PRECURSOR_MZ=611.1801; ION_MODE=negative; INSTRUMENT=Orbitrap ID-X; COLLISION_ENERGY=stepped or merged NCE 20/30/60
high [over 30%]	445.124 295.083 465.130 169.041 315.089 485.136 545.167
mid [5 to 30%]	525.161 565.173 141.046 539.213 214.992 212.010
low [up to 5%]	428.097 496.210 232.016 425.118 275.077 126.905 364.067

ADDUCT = [M+HCOO]-
FORMULA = C27H25F3N8OS
GROUPS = phenol; tertiary amine; aniline nitrogen; nitrile; benzene ring; indole; piperidine
SMILES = N#Cc1cc2cc(CN3CCC(Nc4ncnc5sc(CC(F)(F)F)cc45)CC3)c(O)cc2n1Cc1cn[nH]c1
